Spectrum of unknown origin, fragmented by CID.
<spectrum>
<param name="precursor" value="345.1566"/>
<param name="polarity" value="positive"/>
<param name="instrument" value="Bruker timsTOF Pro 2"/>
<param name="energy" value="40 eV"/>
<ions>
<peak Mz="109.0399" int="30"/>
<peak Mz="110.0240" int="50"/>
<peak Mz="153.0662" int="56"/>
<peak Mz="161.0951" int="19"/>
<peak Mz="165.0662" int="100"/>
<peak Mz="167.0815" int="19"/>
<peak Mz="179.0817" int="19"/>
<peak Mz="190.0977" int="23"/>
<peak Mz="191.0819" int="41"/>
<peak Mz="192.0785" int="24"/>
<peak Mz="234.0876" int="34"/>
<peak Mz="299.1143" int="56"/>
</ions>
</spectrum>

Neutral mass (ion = [M+H]+): 345.1566 - 1.0073 = 344.1493 Da.
60 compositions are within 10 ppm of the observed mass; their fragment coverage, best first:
C10H20N10O2S +0.5 ppm, 100%
C17H20N4O4 +2.5 ppm, 100%
C12H21ClN8O2 +5.0 ppm, 100%
C11H21N8O3P +5.5 ppm, 100%
Tied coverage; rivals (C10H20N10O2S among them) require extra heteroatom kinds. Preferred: C17H20N4O4, +2.5 ppm, RDBE 10.
Fragment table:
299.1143 C15H15N4O3+, loss of ethanol (C2H6O)
191.0819 C10H11N2O2+, loss of C7H10N2O2
165.0662 C8H9N2O2+, loss of C9H12N2O2
153.0662 C7H9N2O2+, loss of C10H12N2O2
110.0240 C5H4NO2+, loss of C12H17N3O2
Confirmed: CCOC(=O)c1ccc(N2CCN(C(=O)c3cc(C)on3)CC2)nc1 (C17H20N4O4).
